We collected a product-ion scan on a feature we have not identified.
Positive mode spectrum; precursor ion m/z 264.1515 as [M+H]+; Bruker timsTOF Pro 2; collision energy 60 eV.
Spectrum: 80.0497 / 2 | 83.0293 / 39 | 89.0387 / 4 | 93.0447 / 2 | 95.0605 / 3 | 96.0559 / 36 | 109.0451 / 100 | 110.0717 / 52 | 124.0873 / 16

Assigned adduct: [M+H]+. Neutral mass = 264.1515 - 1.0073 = 263.1442 Da.
Elemental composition C14H18FN3O (+3.2 ppm, RDBE 7), picked from 11 formulas within 10 ppm.
Main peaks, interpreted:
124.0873 C6H10N3+, loss of C8H9FO
110.0717 C5H8N3+, loss of C9H11FO
109.0451 C7H6F+, loss of C7H13N3O; fluorobenzyl
95.0605 C5H7N2+, loss of C9H12FNO
89.0387 C7H5+, loss of C7H14FN3O
Hit: 2-(5-{[(4-fluorophenyl)methyl]amino}-3,4-dimethyl-1H-pyrazol-1-yl)ethan-1-ol, C14H18FN3O, n1(CCO)nc(C)c(C)c1NCc1ccc(F)cc1
